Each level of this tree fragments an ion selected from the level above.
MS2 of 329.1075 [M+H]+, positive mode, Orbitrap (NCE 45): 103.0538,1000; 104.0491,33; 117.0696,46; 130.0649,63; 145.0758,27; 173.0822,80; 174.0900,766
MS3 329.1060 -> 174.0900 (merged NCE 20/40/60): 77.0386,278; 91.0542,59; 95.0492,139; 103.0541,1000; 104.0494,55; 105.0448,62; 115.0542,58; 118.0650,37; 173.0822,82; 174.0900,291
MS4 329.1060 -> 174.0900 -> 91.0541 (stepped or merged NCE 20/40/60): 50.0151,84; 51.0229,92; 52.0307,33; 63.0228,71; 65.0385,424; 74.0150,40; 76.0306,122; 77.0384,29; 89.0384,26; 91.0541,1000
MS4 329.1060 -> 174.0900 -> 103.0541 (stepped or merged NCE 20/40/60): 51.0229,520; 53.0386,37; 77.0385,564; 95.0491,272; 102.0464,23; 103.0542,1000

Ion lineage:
C16H17N4O2S+ -(C7H7O2S)-> C9H10N4+ -(C2H3N4)-> C7H7+
Question: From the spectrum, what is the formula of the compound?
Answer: C16H16N4O2S
Question: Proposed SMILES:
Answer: Cc1ccc(S(=O)(=O)Nn2nnc(-c3ccccc3)c2C)cc1
